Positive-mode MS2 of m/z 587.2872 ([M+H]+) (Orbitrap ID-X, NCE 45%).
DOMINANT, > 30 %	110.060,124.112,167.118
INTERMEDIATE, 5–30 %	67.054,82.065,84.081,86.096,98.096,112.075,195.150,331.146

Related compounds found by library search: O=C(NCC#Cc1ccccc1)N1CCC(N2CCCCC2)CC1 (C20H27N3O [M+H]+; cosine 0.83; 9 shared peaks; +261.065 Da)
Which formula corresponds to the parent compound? C33H38N4O6
Note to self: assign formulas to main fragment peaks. 167.118 C9H15N2O+, 124.112 C8H14N+, 110.060 C6H8NO+
Hallmark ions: 84.081 = tetrahydropyridinium (piperidine type)
Which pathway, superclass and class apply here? Alkaloids > Tryptophan alkaloids
What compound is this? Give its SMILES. CCc1c2c(nc3ccc(OC(=O)N4CCC(N5CCCCC5)CC4)cc13)-c1cc3c(c(=O)n1C2)COC(=O)C3(O)CC
What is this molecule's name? irinotecan
Occurs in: Taiwanofungus camphoratus, Glycyrrhiza glabra
